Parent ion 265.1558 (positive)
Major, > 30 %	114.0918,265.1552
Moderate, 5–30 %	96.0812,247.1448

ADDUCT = [M+H]+
FORMULA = C14H20N2O3
FRAGMENTS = 247.1448 C14H19N2O2+; 114.0918 C6H12NO+; 96.0812 C6H10N+
RDBE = 6
SMILES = COc1cccc(NC(=O)CN2CCCC(O)C2)c1
INSTRUMENT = Bruker timsTOF Pro 2
COLLISION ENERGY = 20 eV
CCS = 166.0
